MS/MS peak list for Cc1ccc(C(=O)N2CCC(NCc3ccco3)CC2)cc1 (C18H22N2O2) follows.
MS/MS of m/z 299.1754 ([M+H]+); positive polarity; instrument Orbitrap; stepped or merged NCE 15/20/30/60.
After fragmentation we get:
(53.0384 m/z, 21) (81.0332 m/z, 100) (91.0538 m/z, 3) (109.0643 m/z, 2) (119.0488 m/z, 9) (138.0911 m/z, 3) (202.1225 m/z, 6) (299.1757 m/z, 25)
